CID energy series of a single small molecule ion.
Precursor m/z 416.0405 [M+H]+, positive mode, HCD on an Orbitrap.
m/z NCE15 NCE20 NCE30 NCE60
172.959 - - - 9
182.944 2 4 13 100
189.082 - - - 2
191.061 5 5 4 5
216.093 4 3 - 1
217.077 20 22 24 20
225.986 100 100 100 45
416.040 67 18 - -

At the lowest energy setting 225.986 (C9H9BrNO+) is the base peak; at the highest, 182.944 (C7H4BrO+) is.
FRAGMENTS: 225.986 C9H9BrNO+, 217.077 C12H10FN2O+, 182.944 C7H4BrO+
FORMULA: C19H15BrFN3O2
SMILES: O=C(NCCn1nc(-c2ccc(F)cc2)ccc1=O)c1cccc(Br)c1
